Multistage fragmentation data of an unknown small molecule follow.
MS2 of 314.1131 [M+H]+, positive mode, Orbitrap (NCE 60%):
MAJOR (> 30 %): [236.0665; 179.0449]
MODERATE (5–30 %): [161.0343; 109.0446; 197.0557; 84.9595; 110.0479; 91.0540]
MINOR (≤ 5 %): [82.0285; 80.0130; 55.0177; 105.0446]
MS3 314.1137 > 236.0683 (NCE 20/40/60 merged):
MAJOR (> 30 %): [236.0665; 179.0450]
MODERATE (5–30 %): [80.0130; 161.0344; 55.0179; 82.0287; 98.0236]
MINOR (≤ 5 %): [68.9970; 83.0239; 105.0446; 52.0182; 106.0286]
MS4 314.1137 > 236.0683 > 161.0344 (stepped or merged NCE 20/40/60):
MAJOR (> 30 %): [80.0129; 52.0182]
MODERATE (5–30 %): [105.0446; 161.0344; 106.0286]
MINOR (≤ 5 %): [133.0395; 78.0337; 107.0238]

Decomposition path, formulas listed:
C16H16N3O4+ -(C6H6)-> C10H10N3O4+
Provide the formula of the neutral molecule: C16H15N3O4
Propose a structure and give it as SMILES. Cn1c(=O)c2c(=O)c(Cc3ccccc3)c(O)[nH]c2n(C)c1=O
